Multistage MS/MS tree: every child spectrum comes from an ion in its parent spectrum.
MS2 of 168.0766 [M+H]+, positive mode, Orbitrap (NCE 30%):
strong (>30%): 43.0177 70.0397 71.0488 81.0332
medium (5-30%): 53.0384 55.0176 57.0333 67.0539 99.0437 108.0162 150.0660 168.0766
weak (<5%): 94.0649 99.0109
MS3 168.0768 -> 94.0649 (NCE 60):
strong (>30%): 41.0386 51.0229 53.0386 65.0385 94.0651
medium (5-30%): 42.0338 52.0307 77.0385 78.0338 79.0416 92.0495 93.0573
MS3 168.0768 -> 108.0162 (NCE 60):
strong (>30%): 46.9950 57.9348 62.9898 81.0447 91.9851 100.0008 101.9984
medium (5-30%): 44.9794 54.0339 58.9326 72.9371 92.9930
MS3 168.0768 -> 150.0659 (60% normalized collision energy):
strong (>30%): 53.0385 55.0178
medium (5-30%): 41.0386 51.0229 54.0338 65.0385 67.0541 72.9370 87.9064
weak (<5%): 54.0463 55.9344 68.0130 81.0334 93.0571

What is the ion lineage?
C7H10N3O2+ -(H2O)-> C7H8N3O+
formula	C7H9N3O2
smiles	O=C(O)C1CC(n2ccnn2)C1
